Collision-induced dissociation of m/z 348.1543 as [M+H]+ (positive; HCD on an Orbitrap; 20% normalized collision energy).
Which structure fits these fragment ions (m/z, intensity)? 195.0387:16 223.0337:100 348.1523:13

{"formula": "C18H22FN3OS", "smiles": "CN(CC(=O)NCCC1=CCCCC1)c1nc2c(F)cccc2s1"}
